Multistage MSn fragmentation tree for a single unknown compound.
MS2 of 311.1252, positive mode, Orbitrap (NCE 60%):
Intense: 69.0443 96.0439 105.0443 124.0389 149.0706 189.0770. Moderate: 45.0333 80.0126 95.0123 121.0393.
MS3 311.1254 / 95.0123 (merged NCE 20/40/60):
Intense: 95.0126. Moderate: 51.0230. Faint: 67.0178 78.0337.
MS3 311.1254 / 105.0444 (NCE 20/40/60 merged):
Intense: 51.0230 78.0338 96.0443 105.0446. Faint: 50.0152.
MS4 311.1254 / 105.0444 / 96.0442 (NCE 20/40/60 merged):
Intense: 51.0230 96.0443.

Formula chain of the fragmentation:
C15H15N6O2+, minus C9H10N4O2 gives C6H5N2+
1. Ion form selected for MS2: [M+H]+
2. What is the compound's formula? C15H14N6O2
3. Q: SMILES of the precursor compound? O=C(NCCn1nc(-n2cccn2)ccc1=O)c1ccccn1
